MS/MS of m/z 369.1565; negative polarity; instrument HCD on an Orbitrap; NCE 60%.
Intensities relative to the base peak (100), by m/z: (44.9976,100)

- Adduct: [M+HCOO]-
- Computed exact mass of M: 324.1586
- What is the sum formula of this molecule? C18H20N4O2
- Propose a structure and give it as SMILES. c1cccc(-c2ncncc2C(=O)N2CCCC(C(=O)NC)C2)c1
